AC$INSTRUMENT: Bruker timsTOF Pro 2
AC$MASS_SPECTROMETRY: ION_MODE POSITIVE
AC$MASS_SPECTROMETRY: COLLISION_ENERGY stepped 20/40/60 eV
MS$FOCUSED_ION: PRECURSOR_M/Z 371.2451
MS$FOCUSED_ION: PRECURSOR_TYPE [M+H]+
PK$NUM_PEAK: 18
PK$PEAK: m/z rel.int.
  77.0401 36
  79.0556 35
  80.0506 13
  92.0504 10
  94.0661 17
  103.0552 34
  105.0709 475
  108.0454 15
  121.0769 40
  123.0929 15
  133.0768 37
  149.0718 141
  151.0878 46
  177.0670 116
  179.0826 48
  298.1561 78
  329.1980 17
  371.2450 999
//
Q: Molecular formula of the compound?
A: C21H30N4O2
Q: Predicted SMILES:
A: CC(C)N(C)Cc1cccc(CNC(=O)c2cn(C)nc2C2CCOC2)c1
